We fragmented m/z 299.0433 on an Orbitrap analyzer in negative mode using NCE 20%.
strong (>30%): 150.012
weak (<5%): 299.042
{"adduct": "[M-H]-", "neutral_mass": "300.0503", "formula": "C14H12N4S2", "precursor_ion": "C14H11N4S2-", "groups": "aniline nitrogen, benzene ring", "smiles": "Cc1ccc(NC(=S)Nc2ccc3nsnc3c2)cc1"}
